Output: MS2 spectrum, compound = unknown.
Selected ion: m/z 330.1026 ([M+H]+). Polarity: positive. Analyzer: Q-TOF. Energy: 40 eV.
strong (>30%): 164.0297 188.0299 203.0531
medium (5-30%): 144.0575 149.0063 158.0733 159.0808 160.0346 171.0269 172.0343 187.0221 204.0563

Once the [M+H]+ adduct is accounted for, M = 330.1026 - 1.0073 = 329.0953 Da.
Formula: C15H15N5O2S, +2.1 ppm, RDBE 11 (one of 64 candidates at 10 ppm).
Identify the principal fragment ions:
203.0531 C12H11OS+, loss of C3H5N5O
187.0221 C11H7OS+, loss of C4H9N5O
172.0343 C11H8S+, loss of C4H8N5O2
171.0269 C11H7S+, loss of C4H9N5O2
160.0346 C10H8S+, loss of C5H8N5O2
Final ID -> COc1ccc(-c2csc(CNC(=O)Cn3cnnn3)c2)cc1 | C15H15N5O2S
